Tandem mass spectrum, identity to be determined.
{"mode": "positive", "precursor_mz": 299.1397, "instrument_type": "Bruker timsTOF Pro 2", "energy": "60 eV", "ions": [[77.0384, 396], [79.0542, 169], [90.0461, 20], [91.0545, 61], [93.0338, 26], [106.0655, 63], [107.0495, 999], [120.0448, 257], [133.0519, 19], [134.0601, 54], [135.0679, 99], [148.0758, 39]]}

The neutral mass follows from [M+H]+ as 299.1397 - 1.0073 = 298.1324 Da.
Even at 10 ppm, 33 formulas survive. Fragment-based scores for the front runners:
C10H18N8OS 0.0 ppm, 100%
C14H19FN2O4 -1.5 ppm, 100%
C17H18N2O3 +2.3 ppm, 100%
Coverage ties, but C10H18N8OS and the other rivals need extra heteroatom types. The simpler C17H18N2O3 is right (+2.3 ppm; RDBE 10).
My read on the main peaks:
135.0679 C8H9NO+, loss of C9H10NO2
120.0448 C7H6NO+, loss of C10H13NO2
107.0495 C7H7O+, loss of C10H12N2O2
79.0542 C6H7+, loss of C11H12N2O3
77.0384 C6H5+, loss of C11H14N2O3; phenyl
Fragment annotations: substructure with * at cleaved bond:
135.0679 *N1CCOc2ccccc21
Answer: C17H18N2O3, NC(=O)COc1cccc(CN2CCOc3ccccc32)c1
